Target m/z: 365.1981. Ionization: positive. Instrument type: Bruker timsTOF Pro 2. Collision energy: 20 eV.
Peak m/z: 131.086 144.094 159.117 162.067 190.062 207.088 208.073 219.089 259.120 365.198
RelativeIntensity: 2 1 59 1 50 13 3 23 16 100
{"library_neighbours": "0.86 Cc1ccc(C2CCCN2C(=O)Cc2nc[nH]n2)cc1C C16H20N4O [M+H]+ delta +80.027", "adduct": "[M+H]+", "formula": "C21H24N4O2", "fragments": "259.120 C13H15N4O2+; 219.089 C10H11N4O2+; 207.088 C9H11N4O2+; 190.062 C9H8N3O2+; 159.117 C12H15+", "smiles": "Cc1ccc(C)c(C2CCCN2C(=O)c2nc(-c3cnn(C)c3)oc2C)c1"}
